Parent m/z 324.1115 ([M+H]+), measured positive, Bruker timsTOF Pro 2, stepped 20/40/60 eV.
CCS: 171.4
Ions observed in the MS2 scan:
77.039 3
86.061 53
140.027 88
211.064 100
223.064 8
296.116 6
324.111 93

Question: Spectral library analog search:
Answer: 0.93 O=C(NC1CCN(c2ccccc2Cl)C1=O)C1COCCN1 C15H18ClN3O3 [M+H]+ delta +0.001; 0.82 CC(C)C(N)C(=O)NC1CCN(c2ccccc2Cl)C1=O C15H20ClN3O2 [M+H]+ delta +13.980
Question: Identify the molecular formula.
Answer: C15H18ClN3O3
Question: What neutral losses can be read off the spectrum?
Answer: CO (carbon monoxide) to 296.116
Question: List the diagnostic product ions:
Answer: 77.039 = phenyl
Question: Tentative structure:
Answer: O=C(NC1CCN(c2ccccc2Cl)C1=O)C1CNCCO1
